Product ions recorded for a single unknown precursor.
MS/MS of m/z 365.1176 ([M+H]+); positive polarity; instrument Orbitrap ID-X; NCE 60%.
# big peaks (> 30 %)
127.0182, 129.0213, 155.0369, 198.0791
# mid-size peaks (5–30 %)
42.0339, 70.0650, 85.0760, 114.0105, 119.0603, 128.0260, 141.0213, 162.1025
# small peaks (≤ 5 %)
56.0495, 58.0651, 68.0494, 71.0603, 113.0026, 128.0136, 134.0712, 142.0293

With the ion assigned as [M+H]+, the free molecule has mass 365.1176 - 1.0073 = 364.1103.
Of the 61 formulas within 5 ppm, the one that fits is C17H18ClFN4O2 (+0.3 ppm, RDBE 10).
Subformula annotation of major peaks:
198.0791 C9H13ClN3+, loss of C8H6FNO2
162.1025 C9H12N3+, loss of C8H7ClFNO2
155.0369 C7H8ClN2+, loss of C10H11FN2O2
141.0213 C6H6ClN2+, loss of C11H13FN2O2
129.0213 C5H6ClN2+, loss of C12H13FN2O2
119.0603 C7H7N2+, loss of C10H12ClFN2O2
114.0105 C5H5ClN+, loss of C12H14FN3O2
70.0650 C4H8N+, loss of C13H11ClFN3O2
42.0339 C2H4N+, loss of C15H15ClFN3O2
Structural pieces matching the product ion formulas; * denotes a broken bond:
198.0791 *N1CCN(c2ccncc2Cl)CC1
162.1025 *c1cnccc1N1CCN(*)CC1
129.0213 *N(*)c1ccncc1Cl
114.0105 *c1ccncc1Cl
The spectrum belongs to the C17H18ClFN4O2 compound COc1ccc(NC(=O)N2CCN(c3ccncc3Cl)CC2)cc1F.
